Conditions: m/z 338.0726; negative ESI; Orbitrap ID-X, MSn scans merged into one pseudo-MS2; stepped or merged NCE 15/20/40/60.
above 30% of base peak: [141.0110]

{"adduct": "[M-H]-", "formula": "C15H18ClN3O2S", "smiles": "CCc1nnc(NC(=O)CCCOc2ccc(Cl)cc2C)s1"}
